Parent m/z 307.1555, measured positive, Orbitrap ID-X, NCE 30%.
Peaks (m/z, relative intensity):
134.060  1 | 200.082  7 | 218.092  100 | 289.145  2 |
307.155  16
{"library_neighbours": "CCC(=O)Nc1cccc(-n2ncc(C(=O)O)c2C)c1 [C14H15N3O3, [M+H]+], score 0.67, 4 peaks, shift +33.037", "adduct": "[M+H]+", "formula": "C18H18N4O", "fragments": "200.082 C11H10N3O+", "smiles": "Cc1ccc(-n2nc(C(=O)N(C)c3ccccc3)nc2C)cc1"}
